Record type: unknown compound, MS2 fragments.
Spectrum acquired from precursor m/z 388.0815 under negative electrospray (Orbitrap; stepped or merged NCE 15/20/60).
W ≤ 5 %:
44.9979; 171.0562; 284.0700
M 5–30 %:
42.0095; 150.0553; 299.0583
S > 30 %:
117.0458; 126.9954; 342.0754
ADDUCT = [M+HCOO]-
NEUTRAL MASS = 343.0836
PRECURSOR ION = C17H15ClN5O4-
NEUTRAL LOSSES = CH2O2 (formic acid from the adduct) to 342.0754
FORMULA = C16H14ClN5O2
RDBE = 12
SMILES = O=C(COc1ccc(Cl)cc1)NCc1nnnn1-c1ccccc1
